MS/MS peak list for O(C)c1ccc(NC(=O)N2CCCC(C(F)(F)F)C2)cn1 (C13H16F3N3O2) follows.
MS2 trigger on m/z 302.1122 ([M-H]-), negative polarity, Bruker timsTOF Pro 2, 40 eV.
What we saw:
108.0327/999
119.0251/132
123.0556/67
134.0121/219
135.0199/970
149.0355/262
173.0717/114
203.0632/80
216.0776/69
223.0676/101
243.0752/585
282.1064/64
Ion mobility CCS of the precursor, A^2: 167.7
